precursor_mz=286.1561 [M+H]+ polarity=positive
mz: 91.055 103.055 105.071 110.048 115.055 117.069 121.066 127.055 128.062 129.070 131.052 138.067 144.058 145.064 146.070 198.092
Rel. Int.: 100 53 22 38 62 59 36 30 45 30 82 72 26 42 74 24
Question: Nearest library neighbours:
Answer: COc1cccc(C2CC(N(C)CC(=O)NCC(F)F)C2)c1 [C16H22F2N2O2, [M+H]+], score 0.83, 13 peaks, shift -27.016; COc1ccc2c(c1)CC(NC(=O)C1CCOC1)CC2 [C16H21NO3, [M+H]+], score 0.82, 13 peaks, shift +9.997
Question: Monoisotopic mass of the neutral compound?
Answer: 285.1477
Question: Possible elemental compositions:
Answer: C15H24ClNO2 (-2.6 ppm), C16H19N3O2 (+3.8 ppm), C8H23N5O4S (+6.1 ppm), C11H19F4N3O (+8.4 ppm); 21 CHNOPSFCl formulas within 10 ppm
Question: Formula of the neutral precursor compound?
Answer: C16H19N3O2
Question: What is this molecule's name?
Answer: 6-(7-methoxy-2,3,4,5-tetrahydro-1H-3-benzazepin-3-yl)-2-methylpyrimidin-4-ol
Question: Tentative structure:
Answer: c1(C)nc(O)cc(N2CCc3ccc(OC)cc3CC2)n1
Question: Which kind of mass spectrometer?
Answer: Bruker timsTOF Pro 2
Question: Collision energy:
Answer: 60 eV
